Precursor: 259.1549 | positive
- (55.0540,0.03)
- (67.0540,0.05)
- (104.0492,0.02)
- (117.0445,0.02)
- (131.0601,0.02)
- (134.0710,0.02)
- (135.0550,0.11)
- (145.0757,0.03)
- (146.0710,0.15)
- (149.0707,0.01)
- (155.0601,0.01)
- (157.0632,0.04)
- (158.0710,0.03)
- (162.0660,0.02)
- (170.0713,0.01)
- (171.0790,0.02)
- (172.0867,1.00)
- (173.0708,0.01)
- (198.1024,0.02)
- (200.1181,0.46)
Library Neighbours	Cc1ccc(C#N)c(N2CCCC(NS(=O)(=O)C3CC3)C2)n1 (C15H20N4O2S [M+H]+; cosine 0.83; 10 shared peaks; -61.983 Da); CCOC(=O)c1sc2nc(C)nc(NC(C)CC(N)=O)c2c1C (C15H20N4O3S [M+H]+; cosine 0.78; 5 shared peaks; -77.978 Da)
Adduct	[M+H]+
Neutral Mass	258.1481
Candidate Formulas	C14H26S2 (+0.1 ppm), C14H18N4O (-1.7 ppm), C6H20ClFN8 (-2.8 ppm), C13H22O5 (+3.5 ppm), C7H15FN10 (+4.3 ppm); 6 CHNOPSFCl formulas within 5 ppm
Formula	C14H18N4O
Precursor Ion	C14H19N4O+
Smiles	CNC(=O)C1CCCCN1c1ccc(C#N)c(C)n1
Instrument	Orbitrap ID-X
Collision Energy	NCE 60
